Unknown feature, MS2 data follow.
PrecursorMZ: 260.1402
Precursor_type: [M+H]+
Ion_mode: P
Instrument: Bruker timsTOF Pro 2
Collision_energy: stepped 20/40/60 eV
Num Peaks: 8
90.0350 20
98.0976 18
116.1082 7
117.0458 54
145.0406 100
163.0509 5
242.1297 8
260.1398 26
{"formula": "C14H17N3O2", "smiles": "C(O)C1C(C)CCN1C(=O)c1cc2cccnc2[nH]1"}
